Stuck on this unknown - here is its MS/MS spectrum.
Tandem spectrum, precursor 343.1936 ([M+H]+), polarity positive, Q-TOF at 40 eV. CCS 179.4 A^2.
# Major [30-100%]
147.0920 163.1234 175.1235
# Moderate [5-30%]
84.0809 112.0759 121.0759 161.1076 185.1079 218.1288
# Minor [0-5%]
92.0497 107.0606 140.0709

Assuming [M+H]+, what neutral mass results? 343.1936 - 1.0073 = 342.1863 Da.
42 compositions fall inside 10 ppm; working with C19H23FN4O (+2.1 ppm; RDBE 10).
Main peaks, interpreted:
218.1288 C12H16N3O+, loss of C7H8FN
163.1234 C10H15N2+, loss of C9H9FN2O
161.1076 C10H13N2+, loss of C9H11FN2O
147.0920 C9H11N2+, loss of C10H13FN2O
121.0759 C7H9N2+, loss of C12H15FN2O
92.0497 C6H6N+, loss of C13H18FN3O
84.0809 C5H10N+, loss of C14H14FN3O; tetrahydropyridinium (piperidine type)
Observed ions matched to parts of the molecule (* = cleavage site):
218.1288 *C(=O)NCc1cccnc1N1CCCCC1
163.1234 *c1cccnc1N1CCCCC1
161.1076 *c1cccnc1N1CCCCC1
92.0497 *Cc1cccnc1*
Final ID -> O=C(NCc1ccccc1F)NCc1cccnc1N1CCCCC1 | C19H23FN4O
